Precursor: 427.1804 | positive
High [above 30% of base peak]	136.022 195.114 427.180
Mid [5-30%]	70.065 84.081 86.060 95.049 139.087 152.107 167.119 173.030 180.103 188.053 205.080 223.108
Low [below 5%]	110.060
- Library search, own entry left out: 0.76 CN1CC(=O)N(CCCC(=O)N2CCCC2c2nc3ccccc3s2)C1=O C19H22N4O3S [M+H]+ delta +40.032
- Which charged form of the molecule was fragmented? [M+H]+
- Give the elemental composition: C22H26N4O3S
- Give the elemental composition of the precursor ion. C22H27N4O3S+
- Compound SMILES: O=C1NC2(CCCC2)C(=O)N1CCCC(=O)N1CCCC1c1nc2ccccc2s1
- MS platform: Bruker timsTOF Pro 2
- CE: 20/40/60 eV combined
- Collision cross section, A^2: 200.3
